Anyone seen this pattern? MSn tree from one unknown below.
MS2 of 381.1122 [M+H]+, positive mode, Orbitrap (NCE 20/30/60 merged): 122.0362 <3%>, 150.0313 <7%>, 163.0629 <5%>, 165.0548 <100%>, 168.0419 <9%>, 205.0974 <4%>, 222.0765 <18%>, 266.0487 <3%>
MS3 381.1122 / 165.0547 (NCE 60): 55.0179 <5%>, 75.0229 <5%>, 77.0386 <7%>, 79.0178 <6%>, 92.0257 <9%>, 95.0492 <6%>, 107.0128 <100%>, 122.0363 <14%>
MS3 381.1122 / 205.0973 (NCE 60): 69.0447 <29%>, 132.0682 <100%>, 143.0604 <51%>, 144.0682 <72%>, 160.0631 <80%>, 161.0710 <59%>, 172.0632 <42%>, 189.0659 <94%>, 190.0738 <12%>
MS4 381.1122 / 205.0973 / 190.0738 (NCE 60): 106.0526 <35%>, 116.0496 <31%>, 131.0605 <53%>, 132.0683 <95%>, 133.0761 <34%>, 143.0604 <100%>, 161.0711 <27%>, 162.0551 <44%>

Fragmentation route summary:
C17H21N2O6S+, minus C8H12N2O3S gives C9H9O3+
C17H21N2O6S+, minus C6H8O4S gives C11H13N2O2+, minus CH3 gives C10H10N2O2+
{"formula": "C17H20N2O6S", "smiles": "COc1cccc(OC)c1C(=O)NC1C(=O)N2C1SC(C)(C)C2C(=O)O", "name": "methicillin"}
